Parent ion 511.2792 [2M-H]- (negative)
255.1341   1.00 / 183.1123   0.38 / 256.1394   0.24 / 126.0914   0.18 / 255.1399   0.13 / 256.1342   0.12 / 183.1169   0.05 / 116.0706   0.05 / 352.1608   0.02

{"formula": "C12H20N2O4", "rdbe": "4", "smiles": "CCN(CCC(=O)O)C(=O)C1CCN(C)C(=O)C1", "instrument": "Bruker timsTOF Pro 2", "collision_energy": "20/40/60 eV combined", "ccs": "221.2"}
